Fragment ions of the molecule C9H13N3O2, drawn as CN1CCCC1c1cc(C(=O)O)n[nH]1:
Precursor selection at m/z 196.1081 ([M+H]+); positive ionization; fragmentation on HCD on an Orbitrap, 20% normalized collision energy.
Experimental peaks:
MZ | Intensity | Ion
:--- | :--- | :---
196.108 | 100 | C9H14N3O2+
165.066 | 23 | C8H9N2O2+
178.097 | 13 | C9H12N3O+
147.055 | 9 | C8H7N2O+
84.081 | 6 | C5H10N+
